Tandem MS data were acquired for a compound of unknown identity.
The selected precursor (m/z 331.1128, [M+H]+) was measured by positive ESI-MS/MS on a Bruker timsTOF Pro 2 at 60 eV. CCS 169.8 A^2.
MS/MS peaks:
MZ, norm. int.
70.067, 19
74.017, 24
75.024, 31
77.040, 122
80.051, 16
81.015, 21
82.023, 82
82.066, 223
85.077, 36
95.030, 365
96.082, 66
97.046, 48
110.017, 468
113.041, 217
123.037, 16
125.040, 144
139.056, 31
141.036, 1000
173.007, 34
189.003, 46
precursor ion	C14H20FN2O4S+
fragments	125.040 C7H6FO+; 113.041 C6H6FO+; 110.017 C6H3FO+; 97.046 C6H6F+; 96.082 C6H10N+; 95.030 C6H4F+; 82.066 C5H8N+; 82.023 C5H3F+
formula	C14H19FN2O4S
groups	lactam, methoxy, sulfonamide, benzene ring, aryl fluoride
name	(3R)-3-ethyl-4-(2-fluoro-4-methoxybenzenesulfonyl)-1,4-diazepan-2-one
smiles	CCC1C(=O)NCCCN1S(=O)(=O)c1ccc(OC)cc1F
